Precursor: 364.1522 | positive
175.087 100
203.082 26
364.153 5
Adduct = [M+H]+
Candidate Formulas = C11H23F2N3O8 (-1.1 ppm), C18H17N7O2 (+1.5 ppm), C16H27FNO3PS (+4.4 ppm); 79 CHNOPSFCl formulas within 10 ppm
Formula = C18H17N7O2
Name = (2S)-1-(pyridine-2-carbonyl)-N-[1-(pyrimidin-2-yl)-1H-pyrazol-4-yl]pyrrolidine-2-carboxamide
Smiles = O=C(Nc1cnn(-c2ncccn2)c1)C1CCCN1C(=O)c1ccccn1
Instrument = Bruker timsTOF Pro 2
Collision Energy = 20 eV
Ccs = 190.2
